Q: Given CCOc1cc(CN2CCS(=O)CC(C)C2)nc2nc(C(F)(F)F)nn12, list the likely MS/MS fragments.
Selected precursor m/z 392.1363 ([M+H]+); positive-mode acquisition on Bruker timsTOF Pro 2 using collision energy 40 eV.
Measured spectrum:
MZ, rel_int
103.058, 0.30
105.037, 0.13
218.066, 0.16
245.065, 0.29
246.065, 0.40
246.097, 0.13
260.077, 0.47
274.092, 1.00
288.107, 0.71
302.123, 0.23
316.138, 0.27
392.136, 0.12
